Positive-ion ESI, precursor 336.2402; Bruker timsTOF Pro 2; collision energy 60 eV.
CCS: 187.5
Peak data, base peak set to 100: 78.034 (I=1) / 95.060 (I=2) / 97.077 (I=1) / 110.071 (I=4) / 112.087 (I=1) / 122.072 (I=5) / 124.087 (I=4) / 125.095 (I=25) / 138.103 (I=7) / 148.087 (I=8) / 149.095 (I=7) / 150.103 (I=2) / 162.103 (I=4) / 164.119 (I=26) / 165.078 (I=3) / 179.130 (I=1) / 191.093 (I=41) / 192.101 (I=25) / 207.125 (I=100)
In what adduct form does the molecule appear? [M+H]+
Composition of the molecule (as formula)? C17H29N5O2
Compound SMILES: CCC1(C)CN(C(=O)NC2CCc3nc(C(C)C)nn3C2)CCO1
